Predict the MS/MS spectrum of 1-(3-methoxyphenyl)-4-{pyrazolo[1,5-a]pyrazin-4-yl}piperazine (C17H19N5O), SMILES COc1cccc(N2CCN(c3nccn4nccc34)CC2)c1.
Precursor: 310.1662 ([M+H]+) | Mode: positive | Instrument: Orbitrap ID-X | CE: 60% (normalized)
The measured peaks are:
187.0977 [18] [C10H11N4+]; 161.0820 [100] [C8H9N4+]; 150.0912 [7] [C9H12NO+]; 144.0554 [2] [C8H6N3+]; 136.0504 [3]; 135.0676 [5]; 134.0710 [21]; 134.0599 [3] [C8H8NO+]; 133.0511 [3] [C6H5N4+]; 132.0554 [6] [C7H6N3+]; 119.0727 [4] [C8H9N+]; 107.0727 [3] [C7H9N+]; 107.0601 [6]; 106.0397 [3]; 93.0444 [4]; 56.0493 [3] [C3H6N+]
